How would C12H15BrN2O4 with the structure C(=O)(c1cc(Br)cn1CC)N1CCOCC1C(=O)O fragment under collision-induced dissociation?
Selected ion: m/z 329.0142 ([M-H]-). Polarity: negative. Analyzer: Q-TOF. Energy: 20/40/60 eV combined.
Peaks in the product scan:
+++ [> 30 %]: 143.945,215.967
++ [5–30 %]: 78.918,171.977,329.014
Ion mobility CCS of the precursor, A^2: 176.4
